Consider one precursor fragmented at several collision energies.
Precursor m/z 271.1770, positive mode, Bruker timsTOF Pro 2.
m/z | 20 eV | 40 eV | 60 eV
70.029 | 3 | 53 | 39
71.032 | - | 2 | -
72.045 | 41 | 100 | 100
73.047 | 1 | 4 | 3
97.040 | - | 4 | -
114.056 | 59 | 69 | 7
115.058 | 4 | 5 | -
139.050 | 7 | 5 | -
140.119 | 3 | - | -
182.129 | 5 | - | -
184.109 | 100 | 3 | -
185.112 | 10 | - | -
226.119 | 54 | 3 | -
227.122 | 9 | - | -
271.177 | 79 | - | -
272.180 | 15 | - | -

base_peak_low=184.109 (C8H14N3O2+); base_peak_high=72.045 (C3H6NO+)
Question: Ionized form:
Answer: [M+H]+
Question: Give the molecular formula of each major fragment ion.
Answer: 226.119 C10H16N3O3+, 184.109 C8H14N3O2+, 114.056 C5H8NO2+, 72.045 C3H6NO+, 70.029 C3H4NO+
Question: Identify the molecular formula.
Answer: C12H22N4O3
Question: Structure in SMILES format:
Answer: CN(C)C(=O)N1CCN(C(=O)N2CCOCC2)CC1
Question: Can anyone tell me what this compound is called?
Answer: N,N-dimethyl-4-(morpholine-4-carbonyl)piperazine-1-carboxamide
